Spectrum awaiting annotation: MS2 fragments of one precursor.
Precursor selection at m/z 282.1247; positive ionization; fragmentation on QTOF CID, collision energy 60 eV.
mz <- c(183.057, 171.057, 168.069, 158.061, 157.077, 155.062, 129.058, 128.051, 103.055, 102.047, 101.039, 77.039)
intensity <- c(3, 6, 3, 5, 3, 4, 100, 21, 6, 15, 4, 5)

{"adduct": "[M+H]+", "fragments": "183.057 C11H7N2O+; 171.057 C10H7N2O+; 158.061 C10H8NO+; 157.077 C10H9N2+; 155.062 C10H7N2+; 129.058 C9H7N+; 128.051 C9H6N+; 77.039 C6H5+", "diagnostic_ions": "77.039 = phenyl", "formula": "C16H15N3O2", "smiles": "Cc1cc(CN(C)C(=O)c2cccc3ncccc23)no1"}
